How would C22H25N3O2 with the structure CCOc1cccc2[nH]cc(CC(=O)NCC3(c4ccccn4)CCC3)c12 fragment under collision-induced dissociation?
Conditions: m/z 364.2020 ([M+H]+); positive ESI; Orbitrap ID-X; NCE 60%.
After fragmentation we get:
| m/z | rel. int. | ion |
|---|---|---|
| 117.057 | 88 | C8H7N+ |
| 118.065 | 216 | C8H8N+ |
| 130.065 | 102 | C9H8N+ |
| 131.073 | 262 | C9H9N+ |
| 144.080 | 56 | C10H10N+ |
| 146.060 | 55 | C9H8NO+ |
| 146.096 | 999 | C10H12N+ |
| 148.075 | 32 | C9H10NO+ |
| 156.081 | 26 | C11H10N+ |
| 159.068 | 29 | C10H9NO+ |
| 163.123 | 36 | C10H15N2+ |
| 174.055 | 57 | C10H8NO2+ |
| 174.091 | 340 | C11H12NO+ |
